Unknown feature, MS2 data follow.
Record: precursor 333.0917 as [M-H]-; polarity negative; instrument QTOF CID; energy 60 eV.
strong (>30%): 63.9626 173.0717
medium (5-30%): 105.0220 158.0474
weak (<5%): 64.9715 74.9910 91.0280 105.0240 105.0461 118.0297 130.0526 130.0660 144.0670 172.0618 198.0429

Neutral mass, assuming [M-H]-: 333.0917 + 1.0073 = 334.0990 Da.
Neutral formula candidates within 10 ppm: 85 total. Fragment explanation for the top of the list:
C16H18N2O4S +0.7 ppm, 100%
C9H18N8O2S2 -1.3 ppm, 91%
C9H24ClN4O3PS -1.6 ppm, 96%
C13H19FN2O5S -2.7 ppm, 100%
C10H19N6O3PS +3.8 ppm, 99%
Equal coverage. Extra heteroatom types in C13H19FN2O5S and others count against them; C16H18N2O4S stands (+0.7 ppm, RDBE 9).
With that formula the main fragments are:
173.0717 C10H9N2O-, loss of C6H8O3S
74.9910 C2H3OS-, loss of C14H14N2O3
64.9715 HO2S-, loss of C16H16N2O2
63.9626 O2S-, loss of C16H17N2O2
The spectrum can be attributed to N-(2-cyclopropyl-1,3-benzoxazol-6-yl)-2-(1,1-dioxo-1lambda6-thiolan-3-yl)acetamide, C16H18N2O4S, C1CC(CC(=O)Nc2ccc3nc(C4CC4)oc3c2)CS1(=O)=O.
